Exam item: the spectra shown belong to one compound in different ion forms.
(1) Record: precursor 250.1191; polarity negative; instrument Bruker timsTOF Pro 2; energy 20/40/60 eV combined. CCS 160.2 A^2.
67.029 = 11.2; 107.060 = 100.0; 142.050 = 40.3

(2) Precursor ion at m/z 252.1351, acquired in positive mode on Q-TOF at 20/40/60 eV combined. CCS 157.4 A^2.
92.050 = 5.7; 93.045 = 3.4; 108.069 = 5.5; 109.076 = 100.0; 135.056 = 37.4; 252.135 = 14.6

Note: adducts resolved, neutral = 251.1264 from 250.1191 as [M-H]-; 251.1278 from 252.1351 as [M+H]+.
What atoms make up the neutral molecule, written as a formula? C12H17N3O3
Q: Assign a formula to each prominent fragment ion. from the [M-H]- precursor, 142.050 C6H8NO3-; 107.060 C6H7N2-; 67.029 C3H3N2-
Any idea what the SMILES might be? n1ccc(NC(=O)NC2(CO)CCOC2)cc1C
